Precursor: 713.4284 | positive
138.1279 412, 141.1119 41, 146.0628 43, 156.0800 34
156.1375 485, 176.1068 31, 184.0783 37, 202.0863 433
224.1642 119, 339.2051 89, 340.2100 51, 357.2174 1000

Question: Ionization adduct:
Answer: [2M+H]+
Question: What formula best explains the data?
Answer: C21H28N2O3
Question: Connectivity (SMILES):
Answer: CC1(C)CN(C(=O)CCCc2ccc3c(c2)CC(=O)N3)C2CCCC2O1
Question: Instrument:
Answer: Bruker timsTOF Pro 2
Question: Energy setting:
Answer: 60 eV
Question: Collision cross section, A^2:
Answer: 280.5
